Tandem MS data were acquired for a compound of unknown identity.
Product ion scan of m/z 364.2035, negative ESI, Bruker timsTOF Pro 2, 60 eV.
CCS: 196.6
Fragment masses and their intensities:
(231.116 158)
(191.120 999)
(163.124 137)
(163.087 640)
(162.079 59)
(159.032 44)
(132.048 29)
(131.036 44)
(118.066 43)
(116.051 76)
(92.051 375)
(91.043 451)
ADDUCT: [M-H]-
FORMULA: C22H27N3O2
SMILES: CCN(CC)C(=O)c1cccc(NC(=O)CN2c3ccccc3CC2C)c1
